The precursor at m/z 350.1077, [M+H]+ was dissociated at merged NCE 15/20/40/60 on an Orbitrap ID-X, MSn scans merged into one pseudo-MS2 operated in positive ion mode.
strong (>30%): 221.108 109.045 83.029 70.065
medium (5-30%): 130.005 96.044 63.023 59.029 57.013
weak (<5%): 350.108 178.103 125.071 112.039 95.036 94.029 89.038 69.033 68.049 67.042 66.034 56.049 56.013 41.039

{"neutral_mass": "349.0993", "candidate_formulas": "C13H19NO10 (-1.4 ppm), C9H24ClN5O3S2 (-1.4 ppm), C17H17ClFN3O2 (+3.1 ppm), C14H23NO5S2 (-3.8 ppm); 40 CHNOPSFCl formulas within 5 ppm", "formula": "C17H17ClFN3O2", "fragments": "221.108 C12H14FN2O+, 109.045 C7H6F+, 70.065 C4H8N+", "diagnostic_ions": "109.045 = fluorobenzyl; 70.065 = pyrrolinium (proline/pyrrolidine immonium)", "smiles": "O=C(NCc1ccc(F)cc1)N1CCC(Oc2ccncc2Cl)C1"}
